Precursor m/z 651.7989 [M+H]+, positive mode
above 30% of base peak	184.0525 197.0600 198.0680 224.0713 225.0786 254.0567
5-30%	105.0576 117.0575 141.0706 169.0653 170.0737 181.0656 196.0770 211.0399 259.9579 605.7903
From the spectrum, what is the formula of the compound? C15H12I3NO4
Which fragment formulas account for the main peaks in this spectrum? 259.9579 C8H7INO+
Molecule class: Amino acids, peptides, and analogues
Structural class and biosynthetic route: Amino acids and Peptides / Small peptides / Aminoacids
Enter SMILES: NC(Cc1cc(I)c(Oc2ccc(O)c(I)c2)c(I)c1)C(=O)O
Name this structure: liothyronine
Natural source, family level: Hominidae
Which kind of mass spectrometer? Orbitrap ID-X, MSn scans merged into one pseudo-MS2
Which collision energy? merged NCE 20/30/40/60
